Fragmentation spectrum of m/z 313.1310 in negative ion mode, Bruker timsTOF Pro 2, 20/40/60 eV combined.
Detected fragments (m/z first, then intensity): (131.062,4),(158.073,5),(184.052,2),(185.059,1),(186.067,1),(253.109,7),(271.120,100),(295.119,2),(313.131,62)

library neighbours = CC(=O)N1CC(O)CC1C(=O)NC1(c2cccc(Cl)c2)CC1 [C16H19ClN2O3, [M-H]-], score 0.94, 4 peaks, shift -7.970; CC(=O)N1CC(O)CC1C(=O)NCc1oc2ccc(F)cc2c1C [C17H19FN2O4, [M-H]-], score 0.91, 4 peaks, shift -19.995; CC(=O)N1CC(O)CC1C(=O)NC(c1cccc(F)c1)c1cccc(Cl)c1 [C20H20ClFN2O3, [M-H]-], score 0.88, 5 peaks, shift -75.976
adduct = [M-H]-
formula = C16H18N4O3
precursor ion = C16H17N4O3-
fragments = 271.120 C14H15N4O2-; 253.109 C14H13N4O-; 158.073 C9H8N3-
smiles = CC(=O)N1CC(O)CC1C(=O)Nc1cnn(-c2ccccc2)c1
